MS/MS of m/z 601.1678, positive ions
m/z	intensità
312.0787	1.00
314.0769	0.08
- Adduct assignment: [2M+Na]+
- Which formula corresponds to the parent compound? C14H15N3O2S
- MS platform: Bruker timsTOF Pro 2
- Collision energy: 20 eV
- CCS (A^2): 230.8
